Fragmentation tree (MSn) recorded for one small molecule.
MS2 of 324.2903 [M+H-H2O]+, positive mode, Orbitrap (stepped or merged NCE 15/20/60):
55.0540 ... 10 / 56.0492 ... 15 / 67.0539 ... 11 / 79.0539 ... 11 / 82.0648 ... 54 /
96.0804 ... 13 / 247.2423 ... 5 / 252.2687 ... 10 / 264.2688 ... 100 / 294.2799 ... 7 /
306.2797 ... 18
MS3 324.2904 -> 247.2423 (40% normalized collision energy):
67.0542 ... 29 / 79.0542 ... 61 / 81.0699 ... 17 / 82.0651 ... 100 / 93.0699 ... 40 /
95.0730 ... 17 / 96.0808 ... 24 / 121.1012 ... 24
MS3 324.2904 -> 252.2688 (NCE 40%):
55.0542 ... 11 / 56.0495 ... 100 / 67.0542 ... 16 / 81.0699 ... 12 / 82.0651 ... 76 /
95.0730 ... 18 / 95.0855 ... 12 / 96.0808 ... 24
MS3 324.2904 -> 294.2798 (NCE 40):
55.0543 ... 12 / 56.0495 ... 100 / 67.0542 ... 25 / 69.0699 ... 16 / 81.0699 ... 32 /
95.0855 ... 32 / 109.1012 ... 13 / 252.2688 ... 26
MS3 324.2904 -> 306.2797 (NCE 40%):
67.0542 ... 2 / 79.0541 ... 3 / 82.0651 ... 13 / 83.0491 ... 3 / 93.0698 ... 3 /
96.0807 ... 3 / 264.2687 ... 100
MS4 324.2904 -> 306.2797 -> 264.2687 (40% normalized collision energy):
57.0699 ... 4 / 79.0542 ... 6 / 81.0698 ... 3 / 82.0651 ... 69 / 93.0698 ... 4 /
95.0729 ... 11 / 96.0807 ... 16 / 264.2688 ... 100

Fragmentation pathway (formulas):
C20H38NO2+ -(C2H7NO2)-> C18H31+
C20H38NO2+ -(C3H4O2)-> C17H34N+
C20H38NO2+ -(CH2O)-> C19H36NO+
C20H38NO2+ -(H2O)-> C20H36NO+ -(C2H2O)-> C18H34N+
1. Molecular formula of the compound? C20H39NO3
2. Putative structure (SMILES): O=C(C)NC(CO)C(O)C=CCCCCCCCCCCCCC
3. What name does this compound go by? N-acetylsphingosine
